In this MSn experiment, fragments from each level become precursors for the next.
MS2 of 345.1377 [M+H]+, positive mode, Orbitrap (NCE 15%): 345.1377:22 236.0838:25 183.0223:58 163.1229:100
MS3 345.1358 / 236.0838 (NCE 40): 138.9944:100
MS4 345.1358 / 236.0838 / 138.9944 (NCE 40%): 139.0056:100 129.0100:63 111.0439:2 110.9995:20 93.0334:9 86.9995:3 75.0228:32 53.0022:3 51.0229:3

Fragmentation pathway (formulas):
C17H21N4O2S+, minus C6H7NO gives C11H14N3OS+
formula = C17H20N4O2S
smiles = Cc1cc(=O)nc(SCC(=O)N2CCN(c3ccccc3)CC2)[nH]1
